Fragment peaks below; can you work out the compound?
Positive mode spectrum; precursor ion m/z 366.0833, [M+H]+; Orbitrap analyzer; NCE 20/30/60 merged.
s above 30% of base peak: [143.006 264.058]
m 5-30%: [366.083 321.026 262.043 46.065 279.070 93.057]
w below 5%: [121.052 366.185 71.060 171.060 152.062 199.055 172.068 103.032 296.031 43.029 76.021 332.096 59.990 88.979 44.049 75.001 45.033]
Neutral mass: 365.0765
What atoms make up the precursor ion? C17H18ClFN3OS+
Determine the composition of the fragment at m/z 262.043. C14H10ClFNO+
Which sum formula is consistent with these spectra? C17H17ClFN3OS
How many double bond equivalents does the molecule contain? 10
Does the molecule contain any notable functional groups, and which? benzene ring, aryl fluoride, aryl chloride
SMILES: CCNC(=S)NN=Cc1cccc(OCc2c(F)cccc2Cl)c1
Name: 3-[(2-chloro-6-fluorobenzyl)oxy]benzaldehyde N-ethylthiosemicarbazone
